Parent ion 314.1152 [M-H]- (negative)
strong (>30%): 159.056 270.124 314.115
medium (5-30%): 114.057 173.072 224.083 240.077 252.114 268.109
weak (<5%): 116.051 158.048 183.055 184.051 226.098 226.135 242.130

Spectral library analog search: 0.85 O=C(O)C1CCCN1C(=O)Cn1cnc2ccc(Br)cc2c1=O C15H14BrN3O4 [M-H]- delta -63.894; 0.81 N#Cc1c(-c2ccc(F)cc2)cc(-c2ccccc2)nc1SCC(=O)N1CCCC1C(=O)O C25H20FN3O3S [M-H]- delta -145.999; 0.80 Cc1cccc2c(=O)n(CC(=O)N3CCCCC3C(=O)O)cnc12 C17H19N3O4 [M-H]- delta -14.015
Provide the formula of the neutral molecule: C16H17N3O4
Assign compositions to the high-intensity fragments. 270.124 C15H16N3O2-, 159.056 C9H7N2O-, 114.057 C5H8NO2-
List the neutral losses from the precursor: CO2 (carbon dioxide) to 270.124
Which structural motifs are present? carboxylic acid, amide, benzene ring, pyrrolidine, pyrimidine
Translate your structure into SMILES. Cc1cccc2c(=O)n(CC(=O)N3CCCC3C(=O)O)cnc12
Instrument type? Bruker timsTOF Pro 2
CE: 20/40/60 eV combined
Collision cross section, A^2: 178.7
